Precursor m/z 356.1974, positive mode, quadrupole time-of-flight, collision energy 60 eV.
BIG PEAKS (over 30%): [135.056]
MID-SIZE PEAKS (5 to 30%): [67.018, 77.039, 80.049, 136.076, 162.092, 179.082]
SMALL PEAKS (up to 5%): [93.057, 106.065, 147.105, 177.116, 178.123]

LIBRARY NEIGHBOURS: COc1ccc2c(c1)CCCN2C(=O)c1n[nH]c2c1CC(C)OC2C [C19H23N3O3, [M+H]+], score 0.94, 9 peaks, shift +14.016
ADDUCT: [M+H]+
NEUTRAL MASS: 355.1896
CANDIDATE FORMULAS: C13H31ClN5O2P (-0.7 ppm), C20H25N3O3 (+1.5 ppm), C17H35Cl2NS (+9.6 ppm), C25H25NO (-9.8 ppm); 45 CHNOPSFCl formulas within 10 ppm
FORMULA: C20H25N3O3
FRAGMENTS: 179.082 C9H11N2O2+; 162.092 C10H12NO+; 136.076 C8H10NO+; 135.056 C7H7N2O+; 80.049 C5H6N+; 77.039 C6H5+; 67.018 C4H3O+
SMILES: C1CCCc2cc(OC)ccc2N1C(=O)c1n[nH]c2c1CC(C)OC2C
